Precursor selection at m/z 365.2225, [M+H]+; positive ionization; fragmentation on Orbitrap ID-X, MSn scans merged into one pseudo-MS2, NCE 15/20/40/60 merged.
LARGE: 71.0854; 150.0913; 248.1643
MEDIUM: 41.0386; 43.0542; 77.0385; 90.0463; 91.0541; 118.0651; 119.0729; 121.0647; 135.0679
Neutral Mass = 364.2151
Formula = C23H28N2O2
Fragments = 248.1643 C15H22NO2+; 150.0913 C9H12NO+; 118.0651 C8H8N+; 71.0854 C5H11+; 43.0542 C3H7+
Smiles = CCC(CC)C(=O)NCC(c1ccc(OC)cc1)c1c[nH]c2ccccc12
